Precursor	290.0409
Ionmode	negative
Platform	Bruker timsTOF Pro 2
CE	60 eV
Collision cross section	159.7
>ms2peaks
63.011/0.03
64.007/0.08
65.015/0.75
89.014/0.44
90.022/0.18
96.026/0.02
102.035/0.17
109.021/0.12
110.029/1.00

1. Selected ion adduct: [M-H]-
2. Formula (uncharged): C13H10FN3O2S
3. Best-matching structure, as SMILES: N#Cc1ccc(CS(=O)(=O)Nc2ccncc2F)cc1
